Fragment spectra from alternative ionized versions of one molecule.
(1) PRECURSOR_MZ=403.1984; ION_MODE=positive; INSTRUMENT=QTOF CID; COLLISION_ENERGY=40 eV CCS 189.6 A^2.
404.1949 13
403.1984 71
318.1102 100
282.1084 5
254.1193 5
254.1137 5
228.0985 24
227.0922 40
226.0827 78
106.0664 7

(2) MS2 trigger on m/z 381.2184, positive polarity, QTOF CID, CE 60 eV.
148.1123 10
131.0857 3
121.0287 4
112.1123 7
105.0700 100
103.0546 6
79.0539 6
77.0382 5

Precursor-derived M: 380.2092 from 403.1984 as [M+Na]+; 380.2111 from 381.2184 as [M+H]+.
Identify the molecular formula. C23H28N2O3. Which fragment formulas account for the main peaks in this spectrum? from the [M+Na]+ precursor, 318.1102 C18H17NNaO3+, 228.0985 C12H15NNaO2+, 227.0922 C12H14NNaO2+, 226.0827 C12H13NNaO2+, 106.0664 C7H8N+. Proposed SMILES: CC(Oc1ccccc1C(=O)N1CCCCC1)C(=O)NCCc1ccccc1.
